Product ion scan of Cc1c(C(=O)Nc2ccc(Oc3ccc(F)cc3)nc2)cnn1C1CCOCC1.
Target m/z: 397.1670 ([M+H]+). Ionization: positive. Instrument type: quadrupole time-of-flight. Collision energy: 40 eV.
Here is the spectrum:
INTENSE [over 30%]: 231.057; 313.110
MODERATE [5 to 30%]: 109.040; 193.098; 201.078; 205.078; 206.067; 367.157; 397.168
FAINT [up to 5%]: 325.110
